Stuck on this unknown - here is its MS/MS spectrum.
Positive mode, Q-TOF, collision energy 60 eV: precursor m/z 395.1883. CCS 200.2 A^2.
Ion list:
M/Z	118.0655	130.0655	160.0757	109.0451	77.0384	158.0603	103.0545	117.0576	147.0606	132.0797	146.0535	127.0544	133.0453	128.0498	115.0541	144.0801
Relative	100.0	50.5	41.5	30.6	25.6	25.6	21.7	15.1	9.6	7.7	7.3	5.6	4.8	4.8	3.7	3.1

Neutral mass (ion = [M+H]+): 395.1883 - 1.0073 = 394.1810 Da.
99 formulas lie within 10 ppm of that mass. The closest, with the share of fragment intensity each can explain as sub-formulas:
C22H23FN4O2 +1.3 ppm, 98%
C19H24F2N4O3 -1.6 ppm, 98%
C17H24ClFN8 +3.5 ppm, 98%
In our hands C22H23FN4O2 and C19H24F2N4O3 covered the product ions equally; we went with C22H23FN4O2 (+1.3 ppm, RDBE 13).
Observed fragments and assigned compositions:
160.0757 C10H10NO+, loss of C12H14FN3O
158.0603 C10H8NO+, loss of C12H16FN3O
109.0451 C7H6F+, loss of C15H18N4O2; fluorobenzyl
103.0545 C8H7+, loss of C14H17FN4O2
77.0384 C6H5+, loss of C16H19FN4O2; phenyl
Correct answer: Cc1c(C(=O)N2CCC(O)(Cc3cccc(F)c3)CC2)nnn1-c1ccccc1 with formula C22H23FN4O2
